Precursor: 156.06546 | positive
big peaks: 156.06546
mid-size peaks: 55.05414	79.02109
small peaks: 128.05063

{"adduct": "[M+H]+", "formula": "C7H9NO3", "smiles": "CCCc1coc(C(=O)O)n1", "instrument": "Orbitrap ID-X", "collision_energy": "NCE 20"}
